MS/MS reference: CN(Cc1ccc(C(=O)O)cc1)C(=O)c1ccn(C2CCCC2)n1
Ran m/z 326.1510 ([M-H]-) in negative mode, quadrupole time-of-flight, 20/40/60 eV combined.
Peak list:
326.1524:999[C18H20N3O3-] 214.0990:436[C12H12N3O-] 135.0932:228[C8H11N2-] 133.0770:121[C8H9N2-] 192.1144:119[C10H14N3O-] 282.1610:83[C17H20N3O-] 108.0818:68[C7H10N-] 199.0742:24 77.0405:23[C6H5-] 163.0871:21[C9H11N2O-]
Ion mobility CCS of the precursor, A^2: 186.7
